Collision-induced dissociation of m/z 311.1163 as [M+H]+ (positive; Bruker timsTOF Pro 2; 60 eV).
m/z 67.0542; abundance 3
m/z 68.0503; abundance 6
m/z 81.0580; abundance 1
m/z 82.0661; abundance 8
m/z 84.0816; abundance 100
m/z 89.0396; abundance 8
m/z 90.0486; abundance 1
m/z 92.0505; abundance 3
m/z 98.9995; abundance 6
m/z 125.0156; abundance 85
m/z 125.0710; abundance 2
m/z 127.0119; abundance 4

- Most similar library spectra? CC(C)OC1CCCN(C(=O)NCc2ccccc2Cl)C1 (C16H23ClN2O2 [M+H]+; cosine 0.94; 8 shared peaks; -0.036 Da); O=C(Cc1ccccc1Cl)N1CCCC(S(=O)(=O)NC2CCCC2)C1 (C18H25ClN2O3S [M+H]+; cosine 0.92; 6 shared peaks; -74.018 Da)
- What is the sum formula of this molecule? C15H19ClN2O3
- Annotated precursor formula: C15H20ClN2O3+
- Diagnostic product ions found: 125.0156 = chlorobenzyl
- Give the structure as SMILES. CC1(NCC(=O)O)CCN(C(=O)Cc2cccc(Cl)c2)C1
